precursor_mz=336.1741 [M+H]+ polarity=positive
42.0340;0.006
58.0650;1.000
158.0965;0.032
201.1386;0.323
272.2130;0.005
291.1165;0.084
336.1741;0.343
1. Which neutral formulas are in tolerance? C17H25N3O2S (+0.2 ppm), C16H27ClFNO3 (+1.4 ppm), C10H25N9S2 (-1.8 ppm), C14H23F2N3O4 (+3.5 ppm); 17 CHNOPSFCl formulas within 5 ppm
2. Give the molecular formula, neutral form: C17H25N3O2S
3. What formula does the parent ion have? C17H26N3O2S+
4. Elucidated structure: CN(C)CCc1c[nH]c2ccc(CS(=O)(=O)N3CCCC3)cc12
5. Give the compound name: Almotriptan
6. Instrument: Orbitrap ID-X
7. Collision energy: NCE 20%
